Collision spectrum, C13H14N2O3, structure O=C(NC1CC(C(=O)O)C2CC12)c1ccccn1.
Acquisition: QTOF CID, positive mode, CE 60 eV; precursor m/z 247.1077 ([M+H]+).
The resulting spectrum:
>30%: 77.0388 [C6H5+], 78.0339 [C5H4N+], 79.0544 [C6H7+]
<5%: 81.0698 [C6H9+]
CCS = 153.4
